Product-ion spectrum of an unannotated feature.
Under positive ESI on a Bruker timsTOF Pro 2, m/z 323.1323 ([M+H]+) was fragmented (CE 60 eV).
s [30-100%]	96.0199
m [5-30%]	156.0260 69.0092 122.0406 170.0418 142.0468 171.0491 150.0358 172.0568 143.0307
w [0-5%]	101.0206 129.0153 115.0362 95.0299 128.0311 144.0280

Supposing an [M+H]+ ion, M works out to 323.1323 - 1.0073 = 322.1250 Da.
formula_candidates=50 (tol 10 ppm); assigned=C15H16F2N4O2; error=+2.8 ppm; rdbe=9
Formulas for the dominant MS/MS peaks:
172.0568 C8H8F2NO+, loss of C7H9N3O
170.0418 C8H6F2NO+, loss of C7H11N3O
156.0260 C7H4F2NO+, loss of C8H13N3O
143.0307 C7H5F2O+, loss of C8H12N4O
142.0468 C7H6F2N+, loss of C8H11N3O2
129.0153 C6H3F2O+, loss of C9H14N4O
122.0406 C7H5FN+, loss of C8H12FN3O2
115.0362 C6H5F2+, loss of C9H12N4O2
101.0206 C5H3F2+, loss of C10H14N4O2
Likely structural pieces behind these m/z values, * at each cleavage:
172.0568 *N1CCOc2c1ccc(F)c2F
170.0418 *N1CCOc2c1ccc(F)c2F
143.0307 *COc1c(*)ccc(F)c1F
129.0153 *Oc1c(*)ccc(F)c1F
Pretty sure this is 4-(1-tert-butyl-1H-1,2,4-triazole-3-carbonyl)-7,8-difluoro-3,4-dihydro-2H-1,4-benzoxazine, C15H16F2N4O2, SMILES CC(C)(C)n1cnc(C(=O)N2CCOc3c2ccc(F)c3F)n1.
